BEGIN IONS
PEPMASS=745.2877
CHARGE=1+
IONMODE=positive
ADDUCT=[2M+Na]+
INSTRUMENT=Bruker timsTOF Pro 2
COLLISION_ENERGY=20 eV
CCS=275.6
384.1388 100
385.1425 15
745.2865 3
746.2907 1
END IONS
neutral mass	361.1489
formula	C20H21F2NO3
